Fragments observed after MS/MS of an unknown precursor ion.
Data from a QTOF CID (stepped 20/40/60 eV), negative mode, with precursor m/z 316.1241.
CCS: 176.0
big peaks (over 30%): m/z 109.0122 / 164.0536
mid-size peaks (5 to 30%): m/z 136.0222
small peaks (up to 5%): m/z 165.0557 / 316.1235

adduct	[M-H]-
neutral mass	317.1310
precursor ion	C15H18N5OS-
fragments	164.0536 C9H10NS-, 136.0222 C7H6NS-, 109.0122 C6H5S-
formula	C15H19N5OS
smiles	CC(NC(=O)NC1CCSc2ccccc21)c1nncn1C
